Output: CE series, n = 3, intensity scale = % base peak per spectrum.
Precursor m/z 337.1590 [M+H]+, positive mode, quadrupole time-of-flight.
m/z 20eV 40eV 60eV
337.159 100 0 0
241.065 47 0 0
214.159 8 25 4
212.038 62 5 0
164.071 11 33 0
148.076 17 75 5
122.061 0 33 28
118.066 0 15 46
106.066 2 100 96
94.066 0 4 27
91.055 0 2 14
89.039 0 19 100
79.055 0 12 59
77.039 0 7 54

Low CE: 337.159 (C17H25N2O3S+) most intense. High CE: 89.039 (C7H5+) most intense.
Fragments: 241.065 C10H13N2O3S+; 212.038 C9H10NO3S+; 148.076 C9H10NO+; 118.066 C8H8N+; 106.066 C7H8N+; 94.066 C6H8N+; 91.055 C7H7+; 89.039 C7H5+
Formula: C17H24N2O3S
Smiles: CC(=O)NCc1ccc(S(=O)(=O)N2CC3(CCCCC3)C2)cc1
